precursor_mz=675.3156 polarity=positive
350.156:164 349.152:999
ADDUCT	[2M+Na]+
NEUTRAL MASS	326.1630
FORMULA	C19H22N2O3
INSTRUMENT	Bruker timsTOF Pro 2
COLLISION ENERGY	20 eV
CCS	248.0
